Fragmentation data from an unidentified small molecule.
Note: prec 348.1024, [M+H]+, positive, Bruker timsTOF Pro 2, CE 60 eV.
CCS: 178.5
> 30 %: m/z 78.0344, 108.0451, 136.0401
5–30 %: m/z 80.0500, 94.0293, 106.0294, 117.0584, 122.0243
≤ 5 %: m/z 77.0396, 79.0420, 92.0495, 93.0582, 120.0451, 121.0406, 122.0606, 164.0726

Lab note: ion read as [M+H]+, so M = 348.1024 - 1.0073 = 347.0951 Da.
Taking C16H17N3O4S from the 86 candidates at 10 ppm (+3.3 ppm error, RDBE 10).
Interpreting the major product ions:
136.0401 C7H6NO2+, loss of C9H12N2O2S
122.0243 C6H4NO2+, loss of C10H14N2O2S
108.0451 C6H6NO+, loss of C10H12N2O3S
80.0500 C5H6N+, loss of C11H12N2O4S
78.0344 C5H4N+, loss of C11H14N2O4S
Formula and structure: C16H17N3O4S; COc1ncccc1C(=O)N1CC(S(=O)(=O)Nc2ccccc2)C1
